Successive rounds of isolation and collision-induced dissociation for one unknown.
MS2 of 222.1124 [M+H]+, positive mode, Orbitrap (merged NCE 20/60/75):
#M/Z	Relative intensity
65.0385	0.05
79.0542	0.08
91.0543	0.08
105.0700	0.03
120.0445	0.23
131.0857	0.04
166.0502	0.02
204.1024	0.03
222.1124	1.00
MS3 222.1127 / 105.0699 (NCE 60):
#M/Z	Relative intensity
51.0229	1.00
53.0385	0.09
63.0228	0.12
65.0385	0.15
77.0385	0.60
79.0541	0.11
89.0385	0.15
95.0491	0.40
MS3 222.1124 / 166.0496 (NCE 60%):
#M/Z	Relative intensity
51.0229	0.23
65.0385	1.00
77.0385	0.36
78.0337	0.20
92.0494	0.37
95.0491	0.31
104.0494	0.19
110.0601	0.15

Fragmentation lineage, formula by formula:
C12H16NO3+, minus C4H8 gives C8H8NO3+
formula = C12H15NO3
smiles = CC1(C)CCc2[nH]c(=O)c(C(=O)O)cc2C1
name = 6,6-dimethyl-2-oxo-1,2,5,6,7,8-hexahydroquinoline-3-carboxylic acid
